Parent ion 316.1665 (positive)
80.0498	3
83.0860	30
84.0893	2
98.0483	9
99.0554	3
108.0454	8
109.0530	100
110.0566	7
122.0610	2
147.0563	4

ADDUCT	[M+H]+
CANDIDATE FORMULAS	C14H28ClF2NS (-2.2 ppm), C17H21N3O3 (+3.0 ppm), C12H22ClN7O (+5.7 ppm), C12H19F2N7O (-8.5 ppm); 34 CHNOPSFCl formulas within 10 ppm
FORMULA	C17H21N3O3
FRAGMENTS	109.0530 C6H7NO+; 98.0483 C4H6N2O+; 83.0860 C6H11+
SMILES	O(Cc1nnc(C)o1)c1ccc(NC(=O)C2CCCCC2)cc1
INSTRUMENT	Bruker timsTOF Pro 2
COLLISION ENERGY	40 eV
CCS	180.2
